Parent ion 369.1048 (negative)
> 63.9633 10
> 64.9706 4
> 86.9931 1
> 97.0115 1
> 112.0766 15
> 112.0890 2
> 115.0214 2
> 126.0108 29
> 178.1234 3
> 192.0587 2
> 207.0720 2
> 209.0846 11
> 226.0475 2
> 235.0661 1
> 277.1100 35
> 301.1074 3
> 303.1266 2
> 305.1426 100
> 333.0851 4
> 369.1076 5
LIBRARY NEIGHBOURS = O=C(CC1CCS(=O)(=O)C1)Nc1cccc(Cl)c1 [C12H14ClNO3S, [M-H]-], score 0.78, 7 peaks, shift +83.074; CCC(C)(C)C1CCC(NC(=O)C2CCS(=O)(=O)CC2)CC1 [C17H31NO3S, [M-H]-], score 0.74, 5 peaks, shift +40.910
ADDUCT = [M-H]-
CANDIDATE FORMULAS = C17H23ClN2O3S (+0.8 ppm), C15H28ClO4PS (-3.7 ppm), C13H24F5O2PS (-9.2 ppm); 126 CHNOPSFCl formulas within 10 ppm
FORMULA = C17H23ClN2O3S
FRAGMENTS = 305.1426 C17H22ClN2O-, 277.1100 C15H18ClN2O-, 209.0846 C11H14ClN2-, 126.0108 C6H5ClN-, 112.0766 C6H10NO-
NAME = N-[1-(2-chlorophenyl)piperidin-3-yl]-1,1-dioxo-1lambda6-thiane-4-carboxamide
SMILES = O=C(NC1CCCN(c2ccccc2Cl)C1)C1CCS(=O)(=O)CC1
INSTRUMENT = Bruker timsTOF Pro 2
COLLISION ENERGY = 40 eV
CCS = 189.5
